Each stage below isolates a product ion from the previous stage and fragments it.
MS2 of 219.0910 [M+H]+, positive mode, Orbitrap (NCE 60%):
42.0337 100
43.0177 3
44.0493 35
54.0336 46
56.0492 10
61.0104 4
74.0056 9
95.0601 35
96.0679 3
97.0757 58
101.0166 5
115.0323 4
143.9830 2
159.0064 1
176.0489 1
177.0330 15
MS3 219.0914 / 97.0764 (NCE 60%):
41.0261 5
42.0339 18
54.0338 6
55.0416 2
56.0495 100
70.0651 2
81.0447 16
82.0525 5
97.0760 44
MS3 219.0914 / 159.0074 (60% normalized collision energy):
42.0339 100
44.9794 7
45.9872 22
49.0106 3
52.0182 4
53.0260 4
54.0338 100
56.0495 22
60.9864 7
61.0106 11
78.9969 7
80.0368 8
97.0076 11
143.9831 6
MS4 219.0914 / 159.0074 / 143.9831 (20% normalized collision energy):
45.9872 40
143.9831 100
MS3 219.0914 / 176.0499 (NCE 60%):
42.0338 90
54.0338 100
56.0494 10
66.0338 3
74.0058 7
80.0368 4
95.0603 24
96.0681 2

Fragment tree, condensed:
C7H15N4O2S+, minus C2H6N2O2S gives C5H9N2+
C7H15N4O2S+, minus C2H5N gives C5H10N3O2S+
Question: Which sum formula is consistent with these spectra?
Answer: C7H14N4O2S
Question: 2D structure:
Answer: Cc1nc(S(=O)(=O)NCCN)cn1C
